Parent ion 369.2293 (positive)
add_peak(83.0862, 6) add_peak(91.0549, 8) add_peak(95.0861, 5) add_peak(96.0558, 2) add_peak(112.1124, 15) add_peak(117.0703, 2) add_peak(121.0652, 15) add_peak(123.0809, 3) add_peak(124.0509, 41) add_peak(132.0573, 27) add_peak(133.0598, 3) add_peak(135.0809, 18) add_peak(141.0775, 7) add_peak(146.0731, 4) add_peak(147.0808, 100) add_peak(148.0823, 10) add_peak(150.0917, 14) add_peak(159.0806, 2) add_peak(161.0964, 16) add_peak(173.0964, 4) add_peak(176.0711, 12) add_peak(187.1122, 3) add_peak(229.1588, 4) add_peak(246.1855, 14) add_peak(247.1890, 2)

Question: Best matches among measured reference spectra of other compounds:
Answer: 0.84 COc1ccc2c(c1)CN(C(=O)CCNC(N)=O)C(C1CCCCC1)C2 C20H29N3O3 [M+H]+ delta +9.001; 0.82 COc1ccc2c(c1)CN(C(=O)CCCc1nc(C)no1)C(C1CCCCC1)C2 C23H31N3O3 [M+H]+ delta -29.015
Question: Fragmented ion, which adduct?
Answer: [M+H]+
Question: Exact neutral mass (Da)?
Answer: 368.2212
Question: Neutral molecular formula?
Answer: C21H28N4O2
Question: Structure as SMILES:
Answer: C1c2cc(OC)ccc2CC(C2CCCCC2)N1C(=O)Nc1ccn(C)n1
Question: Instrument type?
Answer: Bruker timsTOF Pro 2
Question: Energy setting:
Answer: 40 eV
Question: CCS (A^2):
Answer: 196.3
